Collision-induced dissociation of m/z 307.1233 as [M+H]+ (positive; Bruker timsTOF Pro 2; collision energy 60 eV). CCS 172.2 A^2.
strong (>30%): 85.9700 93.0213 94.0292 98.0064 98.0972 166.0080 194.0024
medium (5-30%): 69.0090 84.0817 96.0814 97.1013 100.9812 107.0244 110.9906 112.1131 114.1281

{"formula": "C14H18N4O2S", "fragments": "194.0024 C7H4N3O2S+, 166.0080 C6H4N3OS+, 98.0972 C6H12N+", "groups": "urea; piperidine; furan", "smiles": "C1CN(C(=O)Nc2nnc(-c3ccco3)s2)CC(C)C1C", "name": "N-[5-(furan-2-yl)-1,3,4-thiadiazol-2-yl]-3,4-dimethylpiperidine-1-carboxamide"}
